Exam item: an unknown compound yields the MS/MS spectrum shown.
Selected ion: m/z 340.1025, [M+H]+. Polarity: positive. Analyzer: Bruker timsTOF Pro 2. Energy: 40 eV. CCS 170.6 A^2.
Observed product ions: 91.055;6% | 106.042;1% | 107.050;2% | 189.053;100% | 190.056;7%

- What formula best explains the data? C14H12F3N5O2
- Which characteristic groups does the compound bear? benzene ring, pyrazole, trifluoromethyl
- Name: 7-methyl-3-{[3-(2,2,2-trifluoroethoxy)phenyl]methyl}-3H,4H,7H-pyrazolo[3,4-d][1,2,3]triazin-4-one
- Resolved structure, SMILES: Cn1ncc2c(=O)n(Cc3cccc(OCC(F)(F)F)c3)nnc21
